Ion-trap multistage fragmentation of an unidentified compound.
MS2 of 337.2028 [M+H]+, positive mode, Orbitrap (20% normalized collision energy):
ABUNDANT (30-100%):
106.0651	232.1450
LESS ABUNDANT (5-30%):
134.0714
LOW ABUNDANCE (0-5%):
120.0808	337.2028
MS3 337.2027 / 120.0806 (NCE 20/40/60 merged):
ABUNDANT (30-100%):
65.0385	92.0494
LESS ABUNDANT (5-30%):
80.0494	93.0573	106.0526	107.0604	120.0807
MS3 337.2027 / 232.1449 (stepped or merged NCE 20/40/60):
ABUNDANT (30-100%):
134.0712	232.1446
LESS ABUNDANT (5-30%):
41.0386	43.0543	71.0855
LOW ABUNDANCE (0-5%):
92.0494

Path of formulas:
C20H25N4O+, minus C7H7N gives C13H18N3O+
Neutral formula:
C20H24N4O
Elucidated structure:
CCC(CC)C(=O)Nc1nc2ccccc2n1CCc1ccccn1
Which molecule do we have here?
2-ethyl-N-{1-[2-(pyridin-2-yl)ethyl]-1H-1,3-benzodiazol-2-yl}butanamide
